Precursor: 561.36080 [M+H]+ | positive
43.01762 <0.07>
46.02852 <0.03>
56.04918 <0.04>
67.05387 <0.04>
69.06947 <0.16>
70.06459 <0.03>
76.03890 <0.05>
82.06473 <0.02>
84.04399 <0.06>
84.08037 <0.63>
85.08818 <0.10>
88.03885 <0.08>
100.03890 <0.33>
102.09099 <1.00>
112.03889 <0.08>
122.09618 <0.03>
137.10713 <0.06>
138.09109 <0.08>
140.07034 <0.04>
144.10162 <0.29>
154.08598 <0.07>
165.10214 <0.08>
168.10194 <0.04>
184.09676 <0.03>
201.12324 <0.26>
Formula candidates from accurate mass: C25H48N6O8 (+0.3 ppm), C27H55Cl2FN2O4 (+2.2 ppm), C34H54ClO2P (-2.6 ppm), C32H55Cl2FO2 (-5.0 ppm); 92 CHNOPSFCl formulas within 5 ppm. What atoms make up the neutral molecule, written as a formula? C25H48N6O8. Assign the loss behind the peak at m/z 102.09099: C20H37N5O7. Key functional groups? amide, primary amine. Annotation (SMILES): O=C(CCC(=O)NCCCCCN(O)C(=O)CCC(=O)NCCCCCN(O)C(C)=O)N(O)CCCCCN. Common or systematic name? deferoxamine. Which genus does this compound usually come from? Streptomyces. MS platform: Orbitrap ID-X. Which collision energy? 60% (normalized).
